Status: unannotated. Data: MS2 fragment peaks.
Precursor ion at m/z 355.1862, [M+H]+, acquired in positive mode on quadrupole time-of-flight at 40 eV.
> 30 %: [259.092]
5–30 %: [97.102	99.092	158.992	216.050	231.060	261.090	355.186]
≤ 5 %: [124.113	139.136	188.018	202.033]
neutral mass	354.1777
formula	C18H27FN2O2S
rdbe	6
smiles	CC1(C)CCC(N2CCCN(S(=O)(=O)c3ccc(F)cc3)CC2)C1
